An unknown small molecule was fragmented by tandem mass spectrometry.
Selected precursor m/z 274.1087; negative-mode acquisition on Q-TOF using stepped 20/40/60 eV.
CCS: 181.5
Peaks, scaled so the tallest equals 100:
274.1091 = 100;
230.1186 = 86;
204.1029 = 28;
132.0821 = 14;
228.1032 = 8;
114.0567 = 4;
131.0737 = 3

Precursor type [M-H]-; M(neutral) = 274.1087 + 1.0073 = 275.1160 Da.
18 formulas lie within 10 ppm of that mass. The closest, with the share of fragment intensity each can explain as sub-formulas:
C15H17NO4 +0.8 ppm, 100%
C10H18ClN5O2 +3.9 ppm, 100%
C9H18N5O3P +4.5 ppm, 100%
Parsimony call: C15H17NO4 (+0.8 ppm, RDBE 8) beats C10H18ClN5O2, which covers the fragments equally but needs more heteroatom kinds.
Key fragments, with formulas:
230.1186 C14H16NO2-, loss of carbon dioxide (CO2)
228.1032 C14H14NO2-, loss of formic acid (or H2O + CO) (CH2O2)
204.1029 C12H14NO2-, loss of C3H2O2
132.0821 C9H10N-, loss of C6H6O4
114.0567 C5H8NO2-, loss of C10H8O2
Bond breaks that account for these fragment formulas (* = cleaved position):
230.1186 *C1CC1c1ccc(NC(=O)C2CCOC2)cc1
228.1032 *C1CC1c1ccc(NC(=O)C2CCOC2)cc1
204.1029 *C(*)c1ccc(NC(=O)C2CCOC2)cc1
132.0821 *Nc1ccc(C2CC2*)cc1
It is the C15H17NO4 compound drawn as O=C(Nc1ccc(C2CC2C(=O)O)cc1)C1CCOC1.
